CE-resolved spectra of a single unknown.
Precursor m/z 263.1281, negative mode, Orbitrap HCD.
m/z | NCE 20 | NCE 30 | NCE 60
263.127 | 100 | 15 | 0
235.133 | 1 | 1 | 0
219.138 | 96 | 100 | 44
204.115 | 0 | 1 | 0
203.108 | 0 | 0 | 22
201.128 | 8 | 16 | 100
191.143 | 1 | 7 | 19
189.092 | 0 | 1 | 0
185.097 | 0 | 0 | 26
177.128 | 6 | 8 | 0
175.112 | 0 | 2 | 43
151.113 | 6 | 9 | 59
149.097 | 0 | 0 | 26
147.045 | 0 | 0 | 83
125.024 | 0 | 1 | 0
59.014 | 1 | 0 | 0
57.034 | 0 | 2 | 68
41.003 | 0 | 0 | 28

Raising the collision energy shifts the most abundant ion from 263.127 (C15H19O4-) to 201.128 (C14H17O-).
Adduct: [M-H]-
Fragments: 219.138 C14H19O2-; 203.108 C13H15O2-; 201.128 C14H17O-; 185.097 C13H13O-; 175.112 C12H15O-
Formula: C15H20O4
Class: Lipids and lipid-like molecules > Prenol lipids > Terpene lactones
Np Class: Terpenoids / Sesquiterpenoids
Smiles: O1C2CC3=C(C)C(=O)OC3CC3(C)OC3CCC12C
Reported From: Vepris unifoliolata, Smyrnium olusatrum
